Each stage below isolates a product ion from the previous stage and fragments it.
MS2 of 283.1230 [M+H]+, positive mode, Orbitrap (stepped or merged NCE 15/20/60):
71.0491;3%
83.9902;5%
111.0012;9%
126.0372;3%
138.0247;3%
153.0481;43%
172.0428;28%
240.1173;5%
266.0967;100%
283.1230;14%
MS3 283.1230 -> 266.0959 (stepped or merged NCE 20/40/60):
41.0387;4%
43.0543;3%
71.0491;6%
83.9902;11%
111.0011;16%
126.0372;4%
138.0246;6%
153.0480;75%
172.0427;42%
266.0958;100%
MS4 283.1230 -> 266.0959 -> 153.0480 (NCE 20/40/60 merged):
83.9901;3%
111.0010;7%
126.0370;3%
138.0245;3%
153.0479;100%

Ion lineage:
C12H19N4O2S+ -(H3N)-> C12H16N3O2S+ -(C5H7NO2)-> C7H9N2S+
formula: C12H18N4O2S
smiles: CC(C)c1nc(C(=O)NC2CCN(C(N)=O)C2)cs1
